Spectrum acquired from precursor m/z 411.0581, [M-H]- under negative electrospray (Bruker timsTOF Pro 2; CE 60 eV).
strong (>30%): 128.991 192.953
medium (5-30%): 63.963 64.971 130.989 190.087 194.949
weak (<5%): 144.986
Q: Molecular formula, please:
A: C18H18ClFN2O4S
Q: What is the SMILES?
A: O=C(c1ccc(CNS(=O)(=O)c2ccc(F)c(Cl)c2)cc1)N1CCOCC1
